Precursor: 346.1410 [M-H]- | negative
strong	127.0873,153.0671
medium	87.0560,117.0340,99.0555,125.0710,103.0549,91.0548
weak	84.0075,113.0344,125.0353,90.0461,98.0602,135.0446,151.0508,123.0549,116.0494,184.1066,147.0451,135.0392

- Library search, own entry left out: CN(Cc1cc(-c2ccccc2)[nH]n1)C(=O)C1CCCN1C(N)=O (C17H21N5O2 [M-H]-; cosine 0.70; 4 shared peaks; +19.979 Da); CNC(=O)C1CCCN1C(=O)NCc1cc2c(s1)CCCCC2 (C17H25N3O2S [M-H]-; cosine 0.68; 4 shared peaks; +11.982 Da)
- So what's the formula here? C17H21N3O5
- Major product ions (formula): 153.0671 C7H9N2O2-; 127.0873 C6H11N2O-; 125.0710 C6H9N2O-; 117.0340 C8H5O-; 103.0549 C8H7-; 99.0555 C4H7N2O-; 91.0548 C7H7-; 87.0560 C3H7N2O-
- SMILES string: CNC(=O)C1CCCN1C(=O)CNC(=O)Cc1cccc(C(=O)O)c1
- What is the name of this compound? 3-[({2-[2-(methylcarbamoyl)pyrrolidin-1-yl]-2-oxoethyl}carbamoyl)methyl]benzoic acid
- Instrument: Bruker timsTOF Pro 2
- Which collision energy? 60 eV
- Collision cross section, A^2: 177.9
